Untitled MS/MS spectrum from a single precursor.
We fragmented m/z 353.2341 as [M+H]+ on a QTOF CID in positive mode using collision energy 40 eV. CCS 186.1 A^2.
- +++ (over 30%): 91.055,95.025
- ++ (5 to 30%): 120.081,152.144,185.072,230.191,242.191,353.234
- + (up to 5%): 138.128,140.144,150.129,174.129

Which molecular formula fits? C21H28N4O
Structure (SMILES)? CC1(C)CN(C(=O)c2cn[nH]c2)C1C1CCN(Cc2ccccc2)CC1
Common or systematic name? 1-benzyl-4-[3,3-dimethyl-1-(1H-pyrazole-4-carbonyl)azetidin-2-yl]piperidine
